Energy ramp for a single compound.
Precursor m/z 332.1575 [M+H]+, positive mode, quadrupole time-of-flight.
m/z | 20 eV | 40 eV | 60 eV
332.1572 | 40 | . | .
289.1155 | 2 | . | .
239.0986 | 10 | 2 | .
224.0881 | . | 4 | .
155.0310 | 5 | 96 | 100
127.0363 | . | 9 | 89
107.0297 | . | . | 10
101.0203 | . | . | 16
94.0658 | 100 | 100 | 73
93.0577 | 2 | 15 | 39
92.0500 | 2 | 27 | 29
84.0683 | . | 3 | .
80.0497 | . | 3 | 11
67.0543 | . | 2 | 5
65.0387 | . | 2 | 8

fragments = 155.0310 C8H5F2O+, 127.0363 C7H5F2+, 107.0297 C7H4F+, 93.0577 C6H7N+, 92.0500 C6H6N+, 80.0497 C5H6N+
formula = C18H19F2N3O
smiles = Cc1cc(F)c(C(=O)N2CCN(Cc3cccnc3)CC2)cc1F
name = 1-(2,5-difluoro-4-methylbenzoyl)-4-[(pyridin-3-yl)methyl]piperazine
